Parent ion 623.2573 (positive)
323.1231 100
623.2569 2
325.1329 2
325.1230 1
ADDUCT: [2M+Na]+
NEUTRAL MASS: 300.1335
FORMULA: C14H16N6O2
INSTRUMENT: Bruker timsTOF Pro 2
COLLISION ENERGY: 20 eV
CCS: 252.5
